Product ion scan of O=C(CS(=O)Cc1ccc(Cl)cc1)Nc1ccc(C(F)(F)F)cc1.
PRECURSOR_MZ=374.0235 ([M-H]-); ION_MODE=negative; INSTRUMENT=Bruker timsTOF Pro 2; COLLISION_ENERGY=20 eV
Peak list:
(160.038 100%)(C7H5F3N-) (168.988 12%)(C8H6ClS-) (202.049 9%)(C9H7F3NO-) (249.008 7%) (324.042 7%)
CCS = 182.7
